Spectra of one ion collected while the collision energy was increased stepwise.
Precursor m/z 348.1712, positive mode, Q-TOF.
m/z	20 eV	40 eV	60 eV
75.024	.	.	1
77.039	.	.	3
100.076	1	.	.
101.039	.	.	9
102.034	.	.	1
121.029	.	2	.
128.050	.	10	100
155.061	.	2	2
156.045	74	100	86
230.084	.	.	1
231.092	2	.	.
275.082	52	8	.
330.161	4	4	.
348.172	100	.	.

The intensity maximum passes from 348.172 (C21H22N3O2+) at low energy to 128.050 (C9H6N+) at high energy.
Question: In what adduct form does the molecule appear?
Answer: [M+H]+
Question: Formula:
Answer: C21H21N3O2
Question: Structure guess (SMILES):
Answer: CCN(CC)C(=O)c1ccc(NC(=O)c2cccc3cccnc23)cc1
